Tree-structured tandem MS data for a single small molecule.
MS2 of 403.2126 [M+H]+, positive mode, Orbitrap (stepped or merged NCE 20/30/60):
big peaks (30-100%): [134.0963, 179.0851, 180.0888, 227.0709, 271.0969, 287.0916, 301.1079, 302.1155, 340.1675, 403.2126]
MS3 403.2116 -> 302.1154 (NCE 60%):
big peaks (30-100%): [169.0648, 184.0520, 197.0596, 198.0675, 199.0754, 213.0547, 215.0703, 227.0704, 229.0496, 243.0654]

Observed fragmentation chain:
C23H31O6+ -(C6H13O)-> C17H18O5+
1. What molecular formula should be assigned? C23H30O6
2. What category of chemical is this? Phenylpropanoids and polyketides > Tannins > Hydrolyzable tannins
3. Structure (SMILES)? COc1cc2c(c(O)c1OC)-c1c(cc(OC)c(OC)c1OC)CC(C)C(C)C2
4. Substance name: Schisanhenol
5. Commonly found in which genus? Schisandra
